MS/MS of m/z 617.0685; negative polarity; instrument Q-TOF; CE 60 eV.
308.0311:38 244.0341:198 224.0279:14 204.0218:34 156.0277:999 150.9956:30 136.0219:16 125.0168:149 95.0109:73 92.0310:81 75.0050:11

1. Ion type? [2M-H]-
2. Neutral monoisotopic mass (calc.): 309.0380
3. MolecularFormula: C12H11ClF3NO3
4. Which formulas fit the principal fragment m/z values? 308.0311 C12H10ClF3NO3-, 244.0341 C11H9ClF2NO-, 156.0277 C4H5F3NO2-, 95.0109 C3H2F3-, 92.0310 C3H4F2N-
5. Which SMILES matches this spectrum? O=C(O)CC(NC(=O)Cc1cccc(Cl)c1)C(F)(F)F
6. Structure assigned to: 3-[2-(3-chlorophenyl)acetamido]-4,4,4-trifluorobutanoic acid
